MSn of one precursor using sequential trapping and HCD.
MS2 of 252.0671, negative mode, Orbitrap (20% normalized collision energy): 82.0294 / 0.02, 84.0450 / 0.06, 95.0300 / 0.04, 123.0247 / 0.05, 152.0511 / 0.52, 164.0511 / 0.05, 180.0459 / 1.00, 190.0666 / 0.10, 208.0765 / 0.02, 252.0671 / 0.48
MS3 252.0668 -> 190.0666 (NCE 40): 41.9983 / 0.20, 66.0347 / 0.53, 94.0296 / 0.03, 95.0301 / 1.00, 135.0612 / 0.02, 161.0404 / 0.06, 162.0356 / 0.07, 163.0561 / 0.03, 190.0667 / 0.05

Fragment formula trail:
C12H11FNO4- -(CH2O3)-> C11H9FNO-
The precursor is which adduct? [M-H]-
What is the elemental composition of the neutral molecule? C12H12FNO4
Structural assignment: O=C(O)C1CC(O)CN1C(=O)c1ccc(F)cc1
